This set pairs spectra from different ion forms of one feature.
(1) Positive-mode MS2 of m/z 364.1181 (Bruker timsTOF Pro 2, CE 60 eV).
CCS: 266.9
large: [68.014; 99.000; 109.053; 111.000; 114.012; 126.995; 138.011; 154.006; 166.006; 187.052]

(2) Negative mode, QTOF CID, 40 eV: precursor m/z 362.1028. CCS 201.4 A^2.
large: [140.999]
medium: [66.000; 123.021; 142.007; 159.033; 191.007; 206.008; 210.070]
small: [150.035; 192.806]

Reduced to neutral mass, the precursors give 363.1108 from 364.1181 as [M+H]+; 363.1101 from 362.1028 as [M-H]-.
{"formula": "C16H18ClN5O3", "fragments": "from the [M+H]+ precursor, 166.006 C8H5ClNO+, 154.006 C7H5ClNO+, 138.011 C7H5ClN+, 126.995 C6H4ClO+, 99.000 C5H4Cl+", "smiles": "NC(=O)Cn1cc(C(=O)Nc2cc(Cl)ccc2OCC2CCC2)nn1"}
